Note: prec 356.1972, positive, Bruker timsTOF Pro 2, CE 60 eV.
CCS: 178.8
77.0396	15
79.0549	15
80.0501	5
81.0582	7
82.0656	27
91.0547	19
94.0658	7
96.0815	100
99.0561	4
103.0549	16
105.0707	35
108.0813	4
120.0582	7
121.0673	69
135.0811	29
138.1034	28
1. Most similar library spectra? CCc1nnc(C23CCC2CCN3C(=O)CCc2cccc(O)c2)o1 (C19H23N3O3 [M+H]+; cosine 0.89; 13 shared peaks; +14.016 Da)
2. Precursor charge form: [M+H]+
3. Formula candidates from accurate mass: C12H27ClFN7O2 (+0.1 ppm), C20H25N3O3 (+0.9 ppm), C18H22FN7 (-6.0 ppm); 44 CHNOPSFCl formulas within 10 ppm
4. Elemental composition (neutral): C20H25N3O3
5. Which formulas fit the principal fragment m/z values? 138.1034 C7H12N3+, 135.0811 C9H11O+, 121.0673 C8H9O+, 105.0707 C8H9+, 103.0549 C8H7+, 96.0815 C6H10N+, 91.0547 C7H7+, 82.0656 C5H8N+
6. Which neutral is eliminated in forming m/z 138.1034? C13H14O3
7. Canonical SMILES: CCc1nnc(C23CCC2CCN3C(=O)CCc2cccc(OC)c2)o1
